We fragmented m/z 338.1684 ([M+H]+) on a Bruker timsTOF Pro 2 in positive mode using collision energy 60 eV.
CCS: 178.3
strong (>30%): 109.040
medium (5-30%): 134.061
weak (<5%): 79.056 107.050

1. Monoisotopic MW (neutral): 337.1602
2. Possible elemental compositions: C8H23F3N7O2P (+2.5 ppm), C17H21F2N3O2 (+2.8 ppm), C12H21F6N3O (+6.6 ppm), C14H25F2N3O2S (-7.2 ppm); 35 CHNOPSFCl formulas within 10 ppm
3. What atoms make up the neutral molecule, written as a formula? C17H21F2N3O2
4. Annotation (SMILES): Cc1cccc(OC(F)F)c1NC(=O)c1cc(C)n(C(C)(C)C)n1
5. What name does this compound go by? 1-tert-butyl-N-[2-(difluoromethoxy)-6-methylphenyl]-5-methyl-1H-pyrazole-3-carboxamide
